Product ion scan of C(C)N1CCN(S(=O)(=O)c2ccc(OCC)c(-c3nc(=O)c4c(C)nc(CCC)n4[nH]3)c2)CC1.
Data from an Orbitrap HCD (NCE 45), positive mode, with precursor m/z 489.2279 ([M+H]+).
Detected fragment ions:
169.097|100,
72.081|27 C4H10N+,
312.158|18,
58.065|16 C3H8N+,
113.107|11 C6H13N2+,
299.114|10,
99.092|9 C5H11N2+,
489.227|7 C23H33N6O4S+,
284.127|4,
376.107|3 C16H18N5O4S+,
114.115|3 C6H14N2+,
57.057|3 C3H7N+,
283.119|3 C15H15N4O2+,
111.092|2 C6H11N2+,
70.065|2 C4H8N+,
151.087|2,
344.148|2
